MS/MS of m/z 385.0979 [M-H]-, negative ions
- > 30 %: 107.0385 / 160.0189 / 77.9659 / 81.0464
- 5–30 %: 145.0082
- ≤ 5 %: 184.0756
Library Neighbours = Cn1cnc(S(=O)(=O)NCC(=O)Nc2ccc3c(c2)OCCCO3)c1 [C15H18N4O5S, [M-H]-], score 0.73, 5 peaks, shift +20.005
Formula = C18H18N4O4S
Smiles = Cn1cnc(S(=O)(=O)NCC(=O)Nc2ccc(Oc3ccccc3)cc2)c1
Instrument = Bruker timsTOF Pro 2
Collision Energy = 60 eV
Ccs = 199.9
